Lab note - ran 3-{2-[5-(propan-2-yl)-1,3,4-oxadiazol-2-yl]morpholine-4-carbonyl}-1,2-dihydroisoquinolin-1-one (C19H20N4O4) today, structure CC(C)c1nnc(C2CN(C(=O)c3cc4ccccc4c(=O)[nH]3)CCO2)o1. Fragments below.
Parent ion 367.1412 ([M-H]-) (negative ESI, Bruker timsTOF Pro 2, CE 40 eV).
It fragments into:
peak_mz|abundance|ion
237.0665|7|C14H9N2O2-
213.0670|15|C12H9N2O2-
209.0717|18|C13H9N2O-
198.0436|9|C11H6N2O2-
188.0354|3|
153.0674|5|C7H9N2O2-
144.0456|100|C9H6NO-
143.0379|5|
111.0563|7|C5H7N2O-
